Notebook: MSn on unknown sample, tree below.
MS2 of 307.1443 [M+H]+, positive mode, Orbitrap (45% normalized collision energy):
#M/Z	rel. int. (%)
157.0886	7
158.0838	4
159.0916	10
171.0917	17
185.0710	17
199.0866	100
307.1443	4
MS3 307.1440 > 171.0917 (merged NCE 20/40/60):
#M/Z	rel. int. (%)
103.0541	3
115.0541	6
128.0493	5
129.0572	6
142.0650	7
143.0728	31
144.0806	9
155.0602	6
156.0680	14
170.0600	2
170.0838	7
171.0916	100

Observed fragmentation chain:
C19H19N2O2+ -(C8H8O2)-> C11H11N2+
What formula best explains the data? C19H18N2O2
Which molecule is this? N-(2-methylquinolin-5-yl)-2-(m-tolyloxy)acetamide
Output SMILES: Cc1cccc(OCC(=O)Nc2cccc3nc(C)ccc23)c1
